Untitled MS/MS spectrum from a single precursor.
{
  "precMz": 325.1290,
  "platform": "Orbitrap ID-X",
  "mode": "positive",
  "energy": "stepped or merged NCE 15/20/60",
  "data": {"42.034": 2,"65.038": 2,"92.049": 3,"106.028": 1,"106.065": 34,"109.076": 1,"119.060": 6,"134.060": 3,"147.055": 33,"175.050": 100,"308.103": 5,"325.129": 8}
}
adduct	[M+H]+
formula	C17H16N4O3
groups	amide, benzene ring, furan, pyrazole
smiles	Cn1cc(C(=O)NCc2ccc(C(N)=O)cc2)c(-c2ccoc2)n1
